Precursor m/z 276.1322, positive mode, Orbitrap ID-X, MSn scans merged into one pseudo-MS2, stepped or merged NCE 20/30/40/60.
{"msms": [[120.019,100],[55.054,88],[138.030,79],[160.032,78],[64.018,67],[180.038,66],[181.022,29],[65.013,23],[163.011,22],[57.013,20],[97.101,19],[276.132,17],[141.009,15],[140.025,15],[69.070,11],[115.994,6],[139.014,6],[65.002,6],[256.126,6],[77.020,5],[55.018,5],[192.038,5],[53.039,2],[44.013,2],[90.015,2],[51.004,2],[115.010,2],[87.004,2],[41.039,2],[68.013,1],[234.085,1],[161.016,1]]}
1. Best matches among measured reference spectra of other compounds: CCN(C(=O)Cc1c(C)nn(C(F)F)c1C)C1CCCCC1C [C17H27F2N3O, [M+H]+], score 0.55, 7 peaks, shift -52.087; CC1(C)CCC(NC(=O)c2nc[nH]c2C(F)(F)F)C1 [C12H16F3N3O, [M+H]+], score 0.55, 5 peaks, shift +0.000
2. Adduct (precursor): [M+H]+
3. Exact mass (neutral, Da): 275.1245
4. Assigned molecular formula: C12H16F3N3O
5. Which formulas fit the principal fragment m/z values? 181.022 C8H3F2N2O+; 69.070 C5H9+; 65.013 C3HN2+; 65.002 C4HO+; 64.018 C4H2N+; 55.054 C4H7+; 55.018 C3H3O+
6. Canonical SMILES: n1cc(C(F)(F)F)c(C(=O)NC2CC(C(C)C)C2)[nH]1
